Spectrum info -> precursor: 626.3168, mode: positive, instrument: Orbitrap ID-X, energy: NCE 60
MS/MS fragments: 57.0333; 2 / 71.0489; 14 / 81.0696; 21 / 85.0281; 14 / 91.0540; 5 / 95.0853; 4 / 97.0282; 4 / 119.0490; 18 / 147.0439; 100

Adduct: [M+NH4]+
Formula: C31H44O12
Fragments: 147.0439 C9H7O2+; 119.0490 C8H7O+; 97.0282 C5H5O2+; 95.0853 C7H11+; 91.0540 C7H7+; 85.0281 C4H5O2+; 81.0696 C6H9+; 71.0489 C4H7O+
Name: ligurobustoside C
Smiles: CC(C)=CCCC(C)=CCOC1OC(CO)C(OC(=O)C=Cc2ccc(O)cc2)C(OC2OC(C)C(O)C(O)C2O)C1O
Main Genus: Ligustrum
